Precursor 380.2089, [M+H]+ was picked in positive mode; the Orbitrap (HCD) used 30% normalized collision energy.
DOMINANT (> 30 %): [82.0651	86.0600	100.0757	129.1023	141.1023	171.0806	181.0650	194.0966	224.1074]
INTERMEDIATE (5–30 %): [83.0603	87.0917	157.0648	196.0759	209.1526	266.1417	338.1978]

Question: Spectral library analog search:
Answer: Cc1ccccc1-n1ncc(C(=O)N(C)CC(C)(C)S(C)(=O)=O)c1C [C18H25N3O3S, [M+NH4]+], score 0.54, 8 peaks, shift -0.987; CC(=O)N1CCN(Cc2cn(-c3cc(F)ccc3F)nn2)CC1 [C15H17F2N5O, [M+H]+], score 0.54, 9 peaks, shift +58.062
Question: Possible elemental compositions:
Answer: C12H27FN9O2P (+1.8 ppm), C21H25N5O2 (+2.1 ppm), C13H29F4N5OS (-3.4 ppm), C13H29N7O4S (+3.8 ppm); 22 CHNOPSFCl formulas within 5 ppm
Question: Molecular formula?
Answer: C21H25N5O2
Question: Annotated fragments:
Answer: 171.0806 C12H11O+, 141.1023 C7H13N2O+, 129.1023 C6H13N2O+, 100.0757 C5H10NO+, 82.0651 C5H8N+
Question: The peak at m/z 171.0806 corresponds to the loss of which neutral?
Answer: C9H15N5O
Question: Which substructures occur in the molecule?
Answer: amide, tertiary amine, benzene ring, piperazine
Question: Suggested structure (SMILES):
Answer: CC(=O)N1CCN(Cc2cn(CCOc3cccc4ccccc34)nn2)CC1
